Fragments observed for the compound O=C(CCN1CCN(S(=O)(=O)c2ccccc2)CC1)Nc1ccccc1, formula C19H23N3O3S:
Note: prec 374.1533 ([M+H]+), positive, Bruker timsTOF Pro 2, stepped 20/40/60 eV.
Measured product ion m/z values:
dominant [above 30% of base peak]: [374.1543 239.0855]
intermediate [5-30%]: [241.0826 97.0764]
minor [below 5%]: [83.0603 77.0384]
CCS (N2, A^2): 195.1
